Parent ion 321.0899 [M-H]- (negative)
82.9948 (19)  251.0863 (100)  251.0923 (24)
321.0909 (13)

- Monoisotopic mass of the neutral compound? 322.0963
- What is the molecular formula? C13H17F3N2O2S
- Key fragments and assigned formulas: 251.0863 C12H15N2O2S-
- 2D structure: O=C(NC1CCN(CC(O)C(F)(F)F)CC1)c1ccsc1
- Which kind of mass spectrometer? Bruker timsTOF Pro 2
- Energy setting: 20/60 eV combined
- Collision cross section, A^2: 166.6
